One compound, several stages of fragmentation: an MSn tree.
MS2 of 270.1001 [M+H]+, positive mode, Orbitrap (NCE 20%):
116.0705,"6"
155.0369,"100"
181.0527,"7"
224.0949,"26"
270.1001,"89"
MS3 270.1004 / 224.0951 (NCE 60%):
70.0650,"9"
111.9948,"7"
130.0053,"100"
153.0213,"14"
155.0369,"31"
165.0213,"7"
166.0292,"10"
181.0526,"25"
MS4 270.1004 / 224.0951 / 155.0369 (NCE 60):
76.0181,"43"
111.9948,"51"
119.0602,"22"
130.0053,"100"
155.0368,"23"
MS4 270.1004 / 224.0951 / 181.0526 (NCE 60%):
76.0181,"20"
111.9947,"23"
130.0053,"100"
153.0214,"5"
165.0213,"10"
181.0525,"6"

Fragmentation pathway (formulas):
C12H17ClN3O2+, minus CH2O2 gives C11H15ClN3+, minus C4H7N gives C7H8ClN2+
C12H17ClN3O2+, minus CH2O2 gives C11H15ClN3+, minus C2H5N gives C9H10ClN2+
{"formula": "C12H16ClN3O2", "smiles": "c1cc(Cl)cnc1N1CCN(C(C)C(=O)O)CC1"}
